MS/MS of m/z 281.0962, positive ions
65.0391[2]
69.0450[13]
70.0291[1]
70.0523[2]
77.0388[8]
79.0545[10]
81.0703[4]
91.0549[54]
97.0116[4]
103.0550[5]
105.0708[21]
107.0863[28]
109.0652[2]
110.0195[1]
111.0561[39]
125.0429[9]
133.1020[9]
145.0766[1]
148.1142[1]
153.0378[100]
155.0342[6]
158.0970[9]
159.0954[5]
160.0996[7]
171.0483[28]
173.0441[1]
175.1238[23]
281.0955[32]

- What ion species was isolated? [M+H]+
- What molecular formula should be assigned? C13H16N2O3S
- Exercise: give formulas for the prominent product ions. 153.0378 C8H9OS+; 111.0561 C5H7N2O+; 91.0549 C7H7+
- Proposed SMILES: Cc1cc(S(=O)(=O)C(C)c2noc(C)n2)ccc1C
- Library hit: 3-[1-(3,4-dimethylbenzenesulfonyl)ethyl]-5-methyl-1,2,4-oxadiazole
- Instrument: Bruker timsTOF Pro 2
- Collision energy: 20/40/60 eV combined
- CCS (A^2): 163.2
